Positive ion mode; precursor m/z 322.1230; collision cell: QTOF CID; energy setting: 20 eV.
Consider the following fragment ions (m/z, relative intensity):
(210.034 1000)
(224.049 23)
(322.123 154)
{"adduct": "[M+H]+", "candidate_formulas": "C15H19N3O3S (+3.1 ppm), C9H19ClF3N5O2 (-6.9 ppm), C17H20ClNO3 (+7.9 ppm); 52 CHNOPSFCl formulas within 10 ppm", "formula": "C15H19N3O3S", "fragments": "210.034 C8H8N3O2S+", "groups": "ester; methoxy; pyrazole; thiazole", "smiles": "O(C(=O)c1cnc(-c2cnn(C)c2)s1)C1CCCCC1OC", "name": "2-methoxycyclohexyl 2-(1-methyl-1H-pyrazol-4-yl)-1,3-thiazole-5-carboxylate"}
